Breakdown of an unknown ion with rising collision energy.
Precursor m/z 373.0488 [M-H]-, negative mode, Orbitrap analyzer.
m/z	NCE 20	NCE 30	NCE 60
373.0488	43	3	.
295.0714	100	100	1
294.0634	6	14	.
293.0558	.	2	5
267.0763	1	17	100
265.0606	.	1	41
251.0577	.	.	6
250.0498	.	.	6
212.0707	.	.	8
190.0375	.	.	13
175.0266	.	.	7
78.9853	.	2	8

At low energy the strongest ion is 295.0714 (C16H11N2O4-), but at high energy 267.0763 (C15H11N2O3-) outgrows it.
Fragments	295.0714 C16H11N2O4-; 294.0634 C16H10N2O4-; 267.0763 C15H11N2O3-; 265.0606 C15H9N2O3-
Formula	C17H14N2O6S
Smiles	CS(=O)(=O)Nc1cc2occ(NC=O)c(=O)c2cc1Oc1ccccc1
Name	Iguratimod
